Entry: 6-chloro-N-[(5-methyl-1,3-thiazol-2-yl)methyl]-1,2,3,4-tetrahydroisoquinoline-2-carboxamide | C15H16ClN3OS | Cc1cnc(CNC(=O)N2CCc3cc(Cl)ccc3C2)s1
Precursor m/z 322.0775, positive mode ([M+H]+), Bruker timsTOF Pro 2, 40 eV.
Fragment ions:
112.022 : 100 (C5H6NS+)
168.058 : 14 (C9H11ClN+)
176.027 : 10 (C10H7ClN+)
155.028 : 9 (C6H7N2OS+)
151.031 : 6 (C9H8Cl+)
194.037 : 6 (C10H9ClNO+)
159.068 : 5
85.011 : 3
115.055 : 3 (C9H7+)
116.062 : 3 (C9H8+)
132.081 : 2 (C9H10N+)
139.031 : 2 (C8H8Cl+)
